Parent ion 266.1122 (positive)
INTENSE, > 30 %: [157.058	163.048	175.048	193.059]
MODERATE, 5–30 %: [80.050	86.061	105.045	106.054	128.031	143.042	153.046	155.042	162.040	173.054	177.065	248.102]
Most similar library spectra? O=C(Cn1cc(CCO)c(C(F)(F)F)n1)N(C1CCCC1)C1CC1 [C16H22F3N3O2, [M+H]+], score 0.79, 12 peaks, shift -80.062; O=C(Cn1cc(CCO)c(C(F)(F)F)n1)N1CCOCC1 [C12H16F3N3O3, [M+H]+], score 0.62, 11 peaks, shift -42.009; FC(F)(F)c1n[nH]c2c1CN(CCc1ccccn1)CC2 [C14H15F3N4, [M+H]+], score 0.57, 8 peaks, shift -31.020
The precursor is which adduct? [M+H]+
Exact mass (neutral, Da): 265.1038
What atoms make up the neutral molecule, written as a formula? C10H14F3N3O2
Structure, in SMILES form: CCNC(=O)Cn1cc(CCO)c(C(F)(F)F)n1
Title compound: N-ethyl-2-[4-(2-hydroxyethyl)-3-(trifluoromethyl)-1H-pyrazol-1-yl]acetamide
Which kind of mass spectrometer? Bruker timsTOF Pro 2
CE: 40 eV
